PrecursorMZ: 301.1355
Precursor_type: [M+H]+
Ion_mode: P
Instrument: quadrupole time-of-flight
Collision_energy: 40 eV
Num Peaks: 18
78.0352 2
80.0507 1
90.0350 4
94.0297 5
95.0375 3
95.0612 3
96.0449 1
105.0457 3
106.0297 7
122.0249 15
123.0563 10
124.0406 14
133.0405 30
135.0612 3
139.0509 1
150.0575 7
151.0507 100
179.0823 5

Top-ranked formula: C17H17FN2O2. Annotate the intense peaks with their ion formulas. 179.0823 C9H11N2O2+, 151.0507 C7H7N2O2+, 135.0612 C9H8F+, 124.0406 C6H6NO2+, 122.0249 C6H4NO2+. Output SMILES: CCOc1ccc(C(=O)N2CCC2c2ccc(F)cc2)cn1.
